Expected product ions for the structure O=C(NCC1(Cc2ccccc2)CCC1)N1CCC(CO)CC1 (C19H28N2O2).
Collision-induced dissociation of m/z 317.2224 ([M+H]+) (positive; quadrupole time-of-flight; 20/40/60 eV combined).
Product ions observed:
No.|M/Z|Relative intensity [%]|label
1|81.070|4|C6H9+
2|91.055|23|C7H7+
3|98.097|15|C6H12N+
4|116.108|100|C6H14NO+
5|117.070|3|C9H9+
6|142.087|17|C7H12NO2+
7|159.114|3|C7H15N2O2+
8|317.223|76|C19H29N2O2+
